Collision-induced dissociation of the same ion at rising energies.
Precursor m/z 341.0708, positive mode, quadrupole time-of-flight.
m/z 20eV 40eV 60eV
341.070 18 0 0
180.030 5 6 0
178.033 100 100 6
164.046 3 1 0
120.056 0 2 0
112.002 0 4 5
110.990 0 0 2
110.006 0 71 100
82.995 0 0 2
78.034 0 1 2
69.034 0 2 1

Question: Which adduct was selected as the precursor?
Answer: [M+H]+
Question: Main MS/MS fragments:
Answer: 178.033 C9H8NOS+
Question: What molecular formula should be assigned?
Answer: C16H12N4O3S
Question: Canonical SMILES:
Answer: Cc1oc(-c2cccs2)nc1Cn1c(-c2ccccn2)noc1=O
